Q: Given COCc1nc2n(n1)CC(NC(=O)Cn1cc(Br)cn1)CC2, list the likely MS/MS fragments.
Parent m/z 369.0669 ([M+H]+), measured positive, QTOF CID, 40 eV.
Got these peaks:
Dominant: m/z 134.0718
Intermediate: m/z 161.0825 266.0046 280.0201 292.0202 309.0469 319.0308 337.0411
Minor: m/z 158.9556 212.0939 229.1207 254.0045 307.0309
